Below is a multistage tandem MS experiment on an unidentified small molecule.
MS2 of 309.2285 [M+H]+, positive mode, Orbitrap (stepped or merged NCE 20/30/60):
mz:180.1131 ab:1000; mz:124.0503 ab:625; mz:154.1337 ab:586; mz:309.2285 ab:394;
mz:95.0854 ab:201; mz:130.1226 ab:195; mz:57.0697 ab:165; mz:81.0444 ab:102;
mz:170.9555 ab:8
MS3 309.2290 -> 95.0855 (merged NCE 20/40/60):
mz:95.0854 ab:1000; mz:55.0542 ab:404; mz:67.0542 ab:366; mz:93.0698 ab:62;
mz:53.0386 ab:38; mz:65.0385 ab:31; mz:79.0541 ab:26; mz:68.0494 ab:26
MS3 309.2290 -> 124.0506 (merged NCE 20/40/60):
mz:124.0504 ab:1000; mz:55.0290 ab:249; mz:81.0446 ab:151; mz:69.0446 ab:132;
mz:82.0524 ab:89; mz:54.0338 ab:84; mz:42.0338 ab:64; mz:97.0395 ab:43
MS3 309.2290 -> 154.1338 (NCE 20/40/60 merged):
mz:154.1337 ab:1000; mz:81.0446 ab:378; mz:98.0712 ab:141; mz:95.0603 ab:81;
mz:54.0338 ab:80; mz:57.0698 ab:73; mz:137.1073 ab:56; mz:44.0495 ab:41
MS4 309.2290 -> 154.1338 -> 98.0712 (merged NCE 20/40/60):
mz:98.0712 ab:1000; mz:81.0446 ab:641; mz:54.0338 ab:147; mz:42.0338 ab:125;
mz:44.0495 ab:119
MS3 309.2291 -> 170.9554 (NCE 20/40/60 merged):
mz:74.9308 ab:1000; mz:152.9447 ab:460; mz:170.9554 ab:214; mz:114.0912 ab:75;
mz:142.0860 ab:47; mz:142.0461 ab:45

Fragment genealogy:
C16H29N4O2+ -(C9H18N4O2)-> C7H11+
C16H29N4O2+ -(C11H23NO)-> C5H6N3O+
C16H29N4O2+ -(C8H13NO2)-> C8H16N3+ -(C4H8)-> C4H8N3+
FORMULA: C16H28N4O2
SMILES: CCCCn1ncc(NC(=O)NCC2CCOC(C)C2)c1C
